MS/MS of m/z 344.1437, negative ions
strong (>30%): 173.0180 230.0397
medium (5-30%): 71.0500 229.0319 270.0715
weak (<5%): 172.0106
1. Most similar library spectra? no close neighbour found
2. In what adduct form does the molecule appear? [M-H]-
3. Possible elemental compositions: C18H23N3O2S (-0.4 ppm), C9H25FN7O2PS (-0.7 ppm), C26H19N (-2.2 ppm), C12H29Cl2N5S (-3.2 ppm), C12H26Cl2FN5O (+3.3 ppm); 27 CHNOPSFCl formulas within 5 ppm
4. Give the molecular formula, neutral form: C18H23N3O2S
5. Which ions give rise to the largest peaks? 270.0715 C14H12N3OS-, 230.0397 C11H8N3OS-, 173.0180 C9H5N2S-, 71.0500 C4H7O-
6. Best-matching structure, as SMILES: CCCCOCCCN1CC(=O)C(c2nc3ccccc3s2)=C1N
7. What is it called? (Chimeric precursor selection)
8. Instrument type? Orbitrap ID-X
9. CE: NCE 45
